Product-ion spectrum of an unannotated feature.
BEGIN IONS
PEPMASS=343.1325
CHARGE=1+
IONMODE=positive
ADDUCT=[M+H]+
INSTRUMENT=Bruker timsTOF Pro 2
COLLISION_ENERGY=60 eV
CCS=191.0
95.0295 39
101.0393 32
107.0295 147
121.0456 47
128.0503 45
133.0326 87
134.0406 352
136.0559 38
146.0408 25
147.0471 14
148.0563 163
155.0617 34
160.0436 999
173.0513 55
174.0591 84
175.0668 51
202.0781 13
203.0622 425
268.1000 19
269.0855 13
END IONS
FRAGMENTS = 203.0622 C11H8FN2O+, 175.0668 C10H8FN2+, 174.0591 C10H7FN2+, 173.0513 C10H6FN2+, 160.0436 C9H5FN2+, 95.0295 C6H4F+
FORMULA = C16H15FN6O2
NAME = N-[1-(carbamoylmethyl)-1H-pyrazol-4-yl]-1-(4-fluorophenyl)-5-methyl-1H-pyrazole-3-carboxamide
SMILES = C(C(N)=O)n1cc(NC(=O)c2cc(C)n(-c3ccc(F)cc3)n2)cn1
